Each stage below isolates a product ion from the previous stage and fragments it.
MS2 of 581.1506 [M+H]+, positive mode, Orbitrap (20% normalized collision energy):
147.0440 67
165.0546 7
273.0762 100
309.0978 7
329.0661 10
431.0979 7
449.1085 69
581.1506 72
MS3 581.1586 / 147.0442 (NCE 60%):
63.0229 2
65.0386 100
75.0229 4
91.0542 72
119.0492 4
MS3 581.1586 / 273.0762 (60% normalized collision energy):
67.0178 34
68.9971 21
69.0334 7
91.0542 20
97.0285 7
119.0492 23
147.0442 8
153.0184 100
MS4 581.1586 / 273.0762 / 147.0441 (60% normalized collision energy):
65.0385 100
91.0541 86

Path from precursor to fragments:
C26H29O15+, minus C17H22O13 gives C9H7O2+
C26H29O15+, minus C11H16O10 gives C15H13O5+, minus C6H6O3 gives C9H7O2+
MolecularFormula:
C26H28O15
Molecule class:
Phenylpropanoids and polyketides > Flavonoids > Flavonoid glycosides
Can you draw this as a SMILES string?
O=c1cc(-c2ccc(O)c(O)c2)oc2c(C3OC(CO)C(O)C(O)C3OC3OCC(O)C(O)C3O)c(O)cc(O)c12
Which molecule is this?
2''-O-beta-D-Xylopyranosylorientin
Taxonomic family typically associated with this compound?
Ranunculaceae
